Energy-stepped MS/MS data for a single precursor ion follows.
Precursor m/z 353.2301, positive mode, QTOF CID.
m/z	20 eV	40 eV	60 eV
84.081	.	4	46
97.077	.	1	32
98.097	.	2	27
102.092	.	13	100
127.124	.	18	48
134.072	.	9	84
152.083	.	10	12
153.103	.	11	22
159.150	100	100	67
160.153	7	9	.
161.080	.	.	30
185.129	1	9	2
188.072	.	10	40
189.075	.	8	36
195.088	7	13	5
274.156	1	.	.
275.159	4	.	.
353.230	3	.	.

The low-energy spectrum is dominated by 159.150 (C8H19N2O+), the high-energy spectrum by 102.092 (C5H12NO+).
Adduct	[M+H]+
Fragments	195.088 C8H11N4O2+, 159.150 C8H19N2O+, 153.103 C8H13N2O+, 152.083 C7H10N3O+, 134.072 C7H8N3+, 127.124 C7H15N2+, 102.092 C5H12NO+, 98.097 C6H12N+
Formula	C16H28N6O3
Smiles	COCCN1CCN(C(=O)NCc2nnc(C3CCCO3)[nH]2)CC1C
